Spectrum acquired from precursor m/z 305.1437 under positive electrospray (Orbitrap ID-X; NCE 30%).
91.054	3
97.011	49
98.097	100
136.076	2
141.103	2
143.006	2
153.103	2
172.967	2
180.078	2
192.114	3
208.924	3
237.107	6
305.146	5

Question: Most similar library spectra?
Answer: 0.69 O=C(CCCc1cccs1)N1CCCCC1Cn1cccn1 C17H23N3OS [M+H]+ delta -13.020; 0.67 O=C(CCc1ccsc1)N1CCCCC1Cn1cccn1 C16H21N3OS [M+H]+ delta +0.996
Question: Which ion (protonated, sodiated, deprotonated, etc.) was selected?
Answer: [M+H]+
Question: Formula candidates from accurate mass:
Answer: C9H19F3N4O4 (+1.9 ppm), C15H20N4OS (+2.1 ppm), C13H25N2O2PS (-3.3 ppm), C14H22ClFN2O2 (+3.4 ppm), C14H25ClN2OS (-3.9 ppm); 15 CHNOPSFCl formulas within 5 ppm
Question: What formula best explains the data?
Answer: C15H20N4OS
Question: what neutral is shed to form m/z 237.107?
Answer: C3H4N2
Question: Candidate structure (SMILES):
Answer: O=C(NCc1cccs1)N1CCC(Cn2ccnc2)CC1
